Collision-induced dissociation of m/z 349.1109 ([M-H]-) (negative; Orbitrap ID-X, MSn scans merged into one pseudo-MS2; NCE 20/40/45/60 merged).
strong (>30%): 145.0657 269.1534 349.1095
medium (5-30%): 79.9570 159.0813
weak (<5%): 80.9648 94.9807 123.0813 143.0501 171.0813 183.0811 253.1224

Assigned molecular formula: C18H22O5S
Which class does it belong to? Steroids and steroid derivatives / Sulfated steroids
Putative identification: Estrone sulfate
Proposed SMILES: O=C1CCC2C3CCc4cc(OS(=O)(=O)O)ccc4C3CCC12C
